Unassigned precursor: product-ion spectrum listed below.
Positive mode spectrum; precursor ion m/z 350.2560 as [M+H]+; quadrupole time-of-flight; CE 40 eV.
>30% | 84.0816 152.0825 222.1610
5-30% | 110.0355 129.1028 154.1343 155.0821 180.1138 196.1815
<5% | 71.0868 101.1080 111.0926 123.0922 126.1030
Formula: C18H31N5O2
Groups: lactam; urea; pyrazole
Smiles: C1(NC(=O)Nc2cnn(CCC(C)C)c2C(C)C)CCCCNC1=O
